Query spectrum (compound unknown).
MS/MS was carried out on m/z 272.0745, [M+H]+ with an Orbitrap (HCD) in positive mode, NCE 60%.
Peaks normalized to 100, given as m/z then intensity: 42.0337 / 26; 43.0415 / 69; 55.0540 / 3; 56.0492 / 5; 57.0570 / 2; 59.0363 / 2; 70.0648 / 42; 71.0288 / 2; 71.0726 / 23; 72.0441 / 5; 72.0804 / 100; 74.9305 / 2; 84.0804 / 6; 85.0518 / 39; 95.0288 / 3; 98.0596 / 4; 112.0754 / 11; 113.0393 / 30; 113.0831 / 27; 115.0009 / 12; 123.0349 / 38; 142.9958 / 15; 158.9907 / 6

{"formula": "C12H14FNO3S", "smiles": "O=C(CS(=O)(=O)c1ccc(F)cc1)N1CCCC1", "name": "2-(4-fluorobenzenesulfonyl)-1-(pyrrolidin-1-yl)ethan-1-one"}
